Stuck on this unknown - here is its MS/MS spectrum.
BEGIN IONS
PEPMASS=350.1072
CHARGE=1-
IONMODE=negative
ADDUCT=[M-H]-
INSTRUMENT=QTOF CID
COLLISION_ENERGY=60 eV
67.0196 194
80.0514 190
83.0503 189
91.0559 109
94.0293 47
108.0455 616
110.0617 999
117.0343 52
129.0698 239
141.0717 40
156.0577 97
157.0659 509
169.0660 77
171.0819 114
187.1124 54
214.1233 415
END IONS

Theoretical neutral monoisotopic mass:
351.1140
Molecular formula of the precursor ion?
C17H20NO5S-
Annotate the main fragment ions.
157.0659 C11H9O-; 110.0617 C6H8NO-; 108.0455 C6H6NO-
Fragment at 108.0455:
C6H6NO-
Which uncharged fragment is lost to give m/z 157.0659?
C6H11NO4S
Determine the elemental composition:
C17H21NO5S
IHD?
8
What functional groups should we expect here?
carboxylic acid; amide; benzene ring
Molecular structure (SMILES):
O=S1(=O)CCN(C(=O)CC2CC(c3ccccc3)C2)C(C(=O)O)C1
What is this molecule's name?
1,1-dioxo-4-[2-(3-phenylcyclobutyl)acetyl]-1lambda6-thiomorpholine-3-carboxylic acid
